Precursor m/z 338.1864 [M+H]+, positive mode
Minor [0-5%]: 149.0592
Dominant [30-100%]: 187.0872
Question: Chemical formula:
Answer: C20H23N3O2
Question: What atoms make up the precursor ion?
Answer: C20H24N3O2+
Question: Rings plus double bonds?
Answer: 11
Question: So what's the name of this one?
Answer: {[3-(4-methoxyphenyl)-1H-pyrazol-4-yl]methyl}[2-(4-methoxyphenyl)ethyl]amine
Question: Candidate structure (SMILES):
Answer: c1(-c2ccc(OC)cc2)n[nH]cc1CNCCc1ccc(OC)cc1
Question: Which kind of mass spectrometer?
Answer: Bruker timsTOF Pro 2
Question: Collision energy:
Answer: 20 eV
Question: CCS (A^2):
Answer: 242.4
